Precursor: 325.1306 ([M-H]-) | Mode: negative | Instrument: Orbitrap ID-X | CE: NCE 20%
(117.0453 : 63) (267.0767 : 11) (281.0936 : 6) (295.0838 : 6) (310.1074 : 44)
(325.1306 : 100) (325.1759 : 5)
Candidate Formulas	C17H18N4O3 (0.0 ppm), C14H22ClF3N2O (+1.8 ppm), C10H24ClN6O2P (-2.5 ppm), C14H19FN4O4 (-3.5 ppm); 24 CHNOPSFCl formulas within 5 ppm
Formula	C17H18N4O3
Smiles	COc1cc(-c2nnn(-c3ccccc3)c2N)cc(OC)c1OC
